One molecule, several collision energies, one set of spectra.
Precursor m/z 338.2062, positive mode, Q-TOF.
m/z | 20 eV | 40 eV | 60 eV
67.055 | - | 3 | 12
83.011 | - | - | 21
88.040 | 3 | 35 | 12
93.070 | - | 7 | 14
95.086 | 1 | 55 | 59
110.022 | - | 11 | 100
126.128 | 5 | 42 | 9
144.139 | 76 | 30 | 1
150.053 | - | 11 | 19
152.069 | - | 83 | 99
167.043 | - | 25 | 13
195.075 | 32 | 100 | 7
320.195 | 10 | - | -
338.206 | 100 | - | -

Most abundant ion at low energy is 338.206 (C15H27F3N3O2+); at high energy it is 110.022 (C3H3F3N+).
Adduct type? [M+H]+
Which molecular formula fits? C15H26F3N3O2
What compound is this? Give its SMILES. CN(CC1CCCCC1O)C(=O)NC1CCN(CC(F)(F)F)C1
